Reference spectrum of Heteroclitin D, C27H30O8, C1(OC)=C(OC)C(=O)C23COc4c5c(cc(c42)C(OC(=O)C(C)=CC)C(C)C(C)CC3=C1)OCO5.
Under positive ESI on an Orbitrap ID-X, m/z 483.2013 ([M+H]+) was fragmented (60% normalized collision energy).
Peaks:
TALL (over 30%): m/z 151.0755; 267.1028; 281.1187; 179.0706
MEDIUM (5 to 30%): m/z 75.0439; 265.0872; 293.0826; 59.0490; 233.0971; 91.0540; 175.0393; 291.1035; 251.0712; 309.1139; 263.0713; 266.0587; 277.0875; 271.0616; 276.0796; 261.0918
